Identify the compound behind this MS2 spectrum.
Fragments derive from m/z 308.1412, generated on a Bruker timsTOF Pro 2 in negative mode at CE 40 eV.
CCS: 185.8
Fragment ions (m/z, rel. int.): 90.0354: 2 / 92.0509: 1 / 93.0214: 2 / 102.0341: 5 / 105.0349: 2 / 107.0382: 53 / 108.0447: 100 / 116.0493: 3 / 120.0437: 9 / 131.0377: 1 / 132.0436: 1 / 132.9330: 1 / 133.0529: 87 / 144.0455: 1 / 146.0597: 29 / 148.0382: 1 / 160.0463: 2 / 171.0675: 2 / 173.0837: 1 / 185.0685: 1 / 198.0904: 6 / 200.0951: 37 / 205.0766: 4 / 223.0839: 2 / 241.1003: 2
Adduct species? [M-H]-
Molecular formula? C18H19N3O2
Unsaturation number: 11
What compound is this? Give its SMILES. Cc1ccc(OCc2cccc(C(=O)NCC(C)C#N)c2)cn1
